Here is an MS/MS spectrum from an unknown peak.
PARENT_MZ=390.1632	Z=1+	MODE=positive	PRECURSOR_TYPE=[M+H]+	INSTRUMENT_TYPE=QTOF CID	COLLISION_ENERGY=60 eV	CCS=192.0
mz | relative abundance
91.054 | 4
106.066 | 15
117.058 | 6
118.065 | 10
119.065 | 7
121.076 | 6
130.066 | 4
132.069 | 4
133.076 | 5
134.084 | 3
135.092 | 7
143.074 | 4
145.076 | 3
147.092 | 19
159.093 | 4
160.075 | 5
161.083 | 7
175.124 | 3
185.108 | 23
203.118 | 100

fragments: 203.118 C12H15N2O+, 185.108 C9H14FN2O+, 161.083 C10H11NO+, 135.092 C8H11N2+, 121.076 C7H9N2+, 118.065 C8H8N+, 117.058 C8H7N+, 106.066 C7H8N+
formula: C20H21F2N3O3
rdbe: 11
groups: amide, lactam, aniline nitrogen, benzene ring
smiles: CC(Nc1cccc(N2CCCC2=O)c1)C(=O)Nc1ccccc1OC(F)F
